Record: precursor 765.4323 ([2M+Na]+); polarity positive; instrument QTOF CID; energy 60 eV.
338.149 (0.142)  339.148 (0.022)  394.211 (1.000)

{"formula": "C21H29N3O3", "fragments": "394.211 C21H29N3NaO3+; 338.149 C19H20N3O3+", "smiles": "COc1ccc(C2CCCN2C(=O)c2cc(C)n(C(C)(C)C)n2)cc1OC"}
